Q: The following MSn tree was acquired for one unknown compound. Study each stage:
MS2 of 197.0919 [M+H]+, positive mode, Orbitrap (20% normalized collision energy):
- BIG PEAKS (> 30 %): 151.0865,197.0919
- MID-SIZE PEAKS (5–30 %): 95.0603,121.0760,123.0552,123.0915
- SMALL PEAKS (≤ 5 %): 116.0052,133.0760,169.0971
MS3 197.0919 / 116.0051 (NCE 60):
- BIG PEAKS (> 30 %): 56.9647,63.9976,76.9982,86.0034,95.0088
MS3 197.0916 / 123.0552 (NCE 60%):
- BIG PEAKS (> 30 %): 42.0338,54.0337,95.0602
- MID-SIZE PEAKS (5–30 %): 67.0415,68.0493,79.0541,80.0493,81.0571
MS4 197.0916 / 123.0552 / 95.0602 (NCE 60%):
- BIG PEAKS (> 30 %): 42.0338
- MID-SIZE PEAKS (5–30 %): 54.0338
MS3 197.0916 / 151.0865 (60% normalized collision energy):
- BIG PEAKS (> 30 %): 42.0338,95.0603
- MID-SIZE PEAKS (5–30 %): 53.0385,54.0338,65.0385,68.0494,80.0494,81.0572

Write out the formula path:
C9H13N2O3+, minus C3H6O2 gives C6H7N2O+, minus CO gives C5H7N2+
C9H13N2O3+, minus CH2O2 gives C8H11N2O+
1. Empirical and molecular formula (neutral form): C9H12N2O3
2. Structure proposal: Cn1cc(C2CCOC2C(=O)O)cn1
